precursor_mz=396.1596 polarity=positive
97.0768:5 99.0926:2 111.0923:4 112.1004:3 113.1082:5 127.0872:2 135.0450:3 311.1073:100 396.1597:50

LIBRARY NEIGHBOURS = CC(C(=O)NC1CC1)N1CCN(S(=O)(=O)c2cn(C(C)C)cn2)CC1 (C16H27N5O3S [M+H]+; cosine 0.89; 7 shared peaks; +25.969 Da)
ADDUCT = [M+H]+
CANDIDATE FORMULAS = C13H28F2NO8P (+0.7 ppm), C18H25N3O5S (+2.1 ppm), C16H27F2N3O2S2 (+2.7 ppm), C19H26FN3OS2 (+5.5 ppm); 115 CHNOPSFCl formulas within 10 ppm
FORMULA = C18H25N3O5S
FRAGMENTS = 311.1073 C14H19N2O4S+; 135.0450 C8H7O2+; 113.1082 C6H13N2+; 111.0923 C6H11N2+; 97.0768 C5H9N2+
GROUPS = amide, tertiary amine, sulfonamide, benzene ring, piperazine
SMILES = C=CCNC(=O)C(C)N1CCN(S(=O)(=O)c2ccc3c(c2)OCCO3)CC1
INSTRUMENT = Bruker timsTOF Pro 2
COLLISION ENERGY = stepped 20/40/60 eV
CCS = 197.5
